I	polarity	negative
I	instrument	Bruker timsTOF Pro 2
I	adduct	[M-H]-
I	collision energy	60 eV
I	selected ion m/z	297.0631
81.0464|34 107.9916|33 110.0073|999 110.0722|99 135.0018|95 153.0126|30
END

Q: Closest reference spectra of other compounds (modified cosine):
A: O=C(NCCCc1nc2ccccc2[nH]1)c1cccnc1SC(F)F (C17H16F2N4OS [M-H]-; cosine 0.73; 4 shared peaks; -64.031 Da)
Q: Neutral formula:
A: C12H12F2N4OS
Q: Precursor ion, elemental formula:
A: C12H11F2N4OS-
Q: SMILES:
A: C(CNC(=O)c1cccnc1SC(F)F)c1ncc[nH]1
